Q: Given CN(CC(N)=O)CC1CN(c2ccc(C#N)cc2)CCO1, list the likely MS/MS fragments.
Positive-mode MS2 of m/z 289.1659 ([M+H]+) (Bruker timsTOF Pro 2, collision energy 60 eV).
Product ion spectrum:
Large [above 30% of base peak]: m/z 131.062	102.035	129.046	145.077
Medium [5-30%]: m/z 104.050	142.053	143.061	116.050	155.062	130.041	157.077	128.051	77.039	120.045	117.058	130.067
Small [below 5%]: m/z 75.023	168.070	118.065	89.039
